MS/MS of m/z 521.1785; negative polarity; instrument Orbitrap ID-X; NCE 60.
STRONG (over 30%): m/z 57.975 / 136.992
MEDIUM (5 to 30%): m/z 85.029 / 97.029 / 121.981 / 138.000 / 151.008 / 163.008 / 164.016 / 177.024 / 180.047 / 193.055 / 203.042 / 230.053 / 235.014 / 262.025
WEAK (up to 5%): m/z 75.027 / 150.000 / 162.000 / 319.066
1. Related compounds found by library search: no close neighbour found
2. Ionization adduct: [M-H]-
3. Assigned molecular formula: C23H28F2N6O4S
4. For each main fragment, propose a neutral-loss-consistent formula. 177.024 C7H5N4S-, 97.029 C5H5O2-, 85.029 C4H5O2-, 75.027 C3H7S-
5. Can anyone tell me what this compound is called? Ticagrelor
6. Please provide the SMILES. CCCSc1nc(NC2CC2c2ccc(F)c(F)c2)c2nnn(C3CC(OCCO)C(O)C3O)c2n1
